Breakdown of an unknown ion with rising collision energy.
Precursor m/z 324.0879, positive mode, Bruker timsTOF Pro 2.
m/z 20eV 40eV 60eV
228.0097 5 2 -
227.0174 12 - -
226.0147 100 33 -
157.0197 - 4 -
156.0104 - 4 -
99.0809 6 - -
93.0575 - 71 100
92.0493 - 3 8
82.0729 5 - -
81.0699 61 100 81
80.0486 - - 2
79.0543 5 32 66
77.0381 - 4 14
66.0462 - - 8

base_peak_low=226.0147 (C7H7F3NO2S+); base_peak_high=93.0575 (C6H7N+)
Precursor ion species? [M+H]+
Peak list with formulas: 226.0147 C7H7F3NO2S+, 93.0575 C6H7N+, 81.0699 C6H9+, 79.0543 C6H7+, 77.0381 C6H5+
Predicted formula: C13H16F3NO3S
Deduced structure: O=S(=O)(c1ccccc1NC1CCC(O)CC1)C(F)(F)F
